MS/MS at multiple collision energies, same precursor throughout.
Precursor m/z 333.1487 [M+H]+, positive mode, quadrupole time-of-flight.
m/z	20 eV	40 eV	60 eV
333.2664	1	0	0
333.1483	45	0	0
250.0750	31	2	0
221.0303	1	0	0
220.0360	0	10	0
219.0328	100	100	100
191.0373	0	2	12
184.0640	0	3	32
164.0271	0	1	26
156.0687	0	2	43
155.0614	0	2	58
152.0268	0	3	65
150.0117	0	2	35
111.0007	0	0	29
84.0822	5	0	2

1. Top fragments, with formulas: 250.0750 C12H13ClN3O+; 219.0328 C11H8ClN2O+; 191.0373 C10H8ClN2+; 156.0687 C10H8N2+; 111.0007 C6H4Cl+
2. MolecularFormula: C17H21ClN4O
3. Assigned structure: Cc1c(C(=O)N(C)C2CCNCC2)cnn1-c1ccccc1Cl
4. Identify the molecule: 1-(2-chlorophenyl)-N,5-dimethyl-N-(piperidin-4-yl)-1H-pyrazole-4-carboxamide
